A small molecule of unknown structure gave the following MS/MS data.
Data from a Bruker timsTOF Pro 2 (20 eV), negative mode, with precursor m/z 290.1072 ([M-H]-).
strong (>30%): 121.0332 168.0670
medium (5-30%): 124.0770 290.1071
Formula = C12H21NO5S
Smiles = CC(C)CS(=O)(=O)CCC(=O)N1CCC(C(=O)O)C1
